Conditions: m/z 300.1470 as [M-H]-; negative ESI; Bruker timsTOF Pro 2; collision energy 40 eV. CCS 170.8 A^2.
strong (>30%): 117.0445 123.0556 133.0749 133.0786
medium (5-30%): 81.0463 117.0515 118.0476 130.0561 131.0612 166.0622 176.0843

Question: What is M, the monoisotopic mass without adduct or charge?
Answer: 301.1539
Question: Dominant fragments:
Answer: 133.0786 C8H9N2-, 123.0556 C6H7N2O-, 117.0445 C7H5N2-
Question: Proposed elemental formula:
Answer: C15H19N5O2
Question: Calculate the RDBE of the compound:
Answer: 9
Question: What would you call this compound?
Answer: 5-[2-(1H-imidazol-2-yl)piperidine-1-carbonyl]-1-methyl-1H-pyrrole-3-carboxamide
Question: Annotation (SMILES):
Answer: Cn1cc(C(N)=O)cc1C(=O)N1CCCCC1c1ncc[nH]1
